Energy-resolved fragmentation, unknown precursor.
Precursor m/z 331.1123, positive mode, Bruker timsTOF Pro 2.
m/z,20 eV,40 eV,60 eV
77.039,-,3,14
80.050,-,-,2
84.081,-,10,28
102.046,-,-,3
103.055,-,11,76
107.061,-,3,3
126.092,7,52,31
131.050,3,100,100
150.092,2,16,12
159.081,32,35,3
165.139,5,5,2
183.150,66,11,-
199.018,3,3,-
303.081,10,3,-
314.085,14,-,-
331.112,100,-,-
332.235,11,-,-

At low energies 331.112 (C17H19N2O3S+) dominates the spectrum; 131.050 (C9H7O+) does so at high energies.
Adduct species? [M+H]+. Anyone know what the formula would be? C17H18N2O3S. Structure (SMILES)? NS(=O)(=O)c1ccc(NC(=O)c2ccc(C3CCC3)cc2)cc1. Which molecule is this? 4-cyclobutyl-N-(4-sulfamoylphenyl)benzamide.
